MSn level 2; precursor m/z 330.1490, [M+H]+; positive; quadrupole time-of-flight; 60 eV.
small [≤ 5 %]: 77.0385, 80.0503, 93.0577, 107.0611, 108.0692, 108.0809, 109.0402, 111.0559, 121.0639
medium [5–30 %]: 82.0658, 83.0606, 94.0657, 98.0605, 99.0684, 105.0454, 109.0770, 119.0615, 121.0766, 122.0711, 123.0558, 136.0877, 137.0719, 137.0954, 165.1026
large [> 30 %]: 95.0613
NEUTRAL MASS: 329.1409
PRECURSOR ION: C14H24N3O4S+
FRAGMENTS: 137.0719 C7H9N2O+, 136.0877 C7H10N3+, 109.0770 C6H9N2+, 99.0684 C5H9NO+, 95.0613 C5H7N2+
FORMULA: C14H23N3O4S
RDBE: 5
GROUPS: sulfonamide, pyrazole
SMILES: Cn1cc(C2OCCCC2NS(=O)(=O)CC2CCCO2)cn1
NAME: N-[(2R,3S)-2-(1-methyl-1H-pyrazol-4-yl)oxan-3-yl]-1-(oxolan-2-yl)methanesulfonamide
